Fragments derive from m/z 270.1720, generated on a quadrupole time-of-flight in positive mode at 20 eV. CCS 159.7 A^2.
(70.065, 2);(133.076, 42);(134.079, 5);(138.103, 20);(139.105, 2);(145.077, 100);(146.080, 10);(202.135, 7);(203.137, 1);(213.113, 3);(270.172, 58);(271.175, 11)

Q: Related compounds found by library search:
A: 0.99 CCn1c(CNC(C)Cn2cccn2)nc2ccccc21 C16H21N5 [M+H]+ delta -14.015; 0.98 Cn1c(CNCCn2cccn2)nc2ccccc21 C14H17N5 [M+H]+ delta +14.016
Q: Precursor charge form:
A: [M+H]+
Q: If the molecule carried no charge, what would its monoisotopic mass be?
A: 269.1640
Q: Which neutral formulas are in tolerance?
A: C12H20FN5O (-1.7 ppm), C15H19N5 (+2.5 ppm), C12H25F2NOS (+8.3 ppm); 10 CHNOPSFCl formulas within 10 ppm
Q: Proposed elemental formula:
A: C15H19N5
Q: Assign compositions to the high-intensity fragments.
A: 202.135 C12H16N3+, 145.077 C9H9N2+, 138.103 C7H12N3+, 133.076 C8H9N2+
Q: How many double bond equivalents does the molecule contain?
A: 9
Q: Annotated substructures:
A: secondary amine; benzene ring; imidazole; pyrazole
Q: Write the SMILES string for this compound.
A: CC(Cn1cccn1)NCc1nc2ccccc2n1C
